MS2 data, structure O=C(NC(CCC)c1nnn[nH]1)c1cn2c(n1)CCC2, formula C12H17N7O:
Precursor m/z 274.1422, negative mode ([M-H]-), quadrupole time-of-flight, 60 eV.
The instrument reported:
tall [> 30 %]: [107.0619 [C6H7N2-]]
medium [5–30 %]: [150.0657 [C7H8N3O-] 118.0395 [C6H4N3-] 105.0468 [C6H5N2-] 65.0146 [C3HN2-]]
short [≤ 5 %]: [95.0620 [C5H7N2-]]
Ion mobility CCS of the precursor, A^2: 179.4
